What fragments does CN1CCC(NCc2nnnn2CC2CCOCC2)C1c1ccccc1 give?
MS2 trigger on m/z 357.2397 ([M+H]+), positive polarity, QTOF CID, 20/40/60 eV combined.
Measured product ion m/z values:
data = [
    (91.055, 14, "C7H7+"),
    (99.081, 6, "C6H11O+"),
    (105.071, 4, "C8H9+"),
    (115.055, 7, "C9H7+"),
    (117.063, 25),
    (120.081, 2, "C8H10N+"),
    (128.062, 4, "C10H8+"),
    (129.070, 11, "C10H9+"),
    (130.066, 11, "C9H8N+"),
    (131.075, 19, "C9H9N+"),
    (132.081, 25, "C9H10N+"),
    (143.074, 10, "C10H9N+"),
    (144.081, 12, "C10H10N+"),
    (146.097, 44, "C10H12N+"),
    (158.097, 57, "C11H12N+"),
    (160.111, 27, "C11H14N+"),
    (187.124, 2, "C12H15N2+"),
    (189.139, 74, "C12H17N2+"),
    (258.161, 4),
    (357.241, 100, "C19H29N6O+")
]
Ion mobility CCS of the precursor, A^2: 190.6
